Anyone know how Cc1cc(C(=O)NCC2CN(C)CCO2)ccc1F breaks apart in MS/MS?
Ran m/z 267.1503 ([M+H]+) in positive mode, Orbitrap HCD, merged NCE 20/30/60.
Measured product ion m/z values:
strong (>30%): 109.0445 [C7H6F+] 114.0912 [C6H12NO+] 137.0396 [C8H6FO+] 267.1504 [C14H20FN2O2+]
medium (5-30%): 127.0550 137.0507 150.0713 [C9H9FN+]
weak (<5%): 58.0650 [C3H8N+] 70.0649 [C4H8N+] 83.0289 86.0962 [C5H12N+] 100.0755 [C5H10NO+] 146.0597 [C9H8NO+]
